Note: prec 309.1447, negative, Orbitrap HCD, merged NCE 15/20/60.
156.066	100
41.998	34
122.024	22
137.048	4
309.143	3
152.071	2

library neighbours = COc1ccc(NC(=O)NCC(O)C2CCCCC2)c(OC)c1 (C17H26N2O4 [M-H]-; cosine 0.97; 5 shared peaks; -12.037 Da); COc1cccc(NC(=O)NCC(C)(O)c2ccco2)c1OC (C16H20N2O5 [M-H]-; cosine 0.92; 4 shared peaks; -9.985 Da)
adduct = [M-H]-
formula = C15H22N2O5
diagnostic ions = 41.998 = cyanate
groups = alcohol, methoxy, urea, benzene ring
smiles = c1(OC)cc(OC)ccc1NC(=O)NCC1(O)CCOCC1
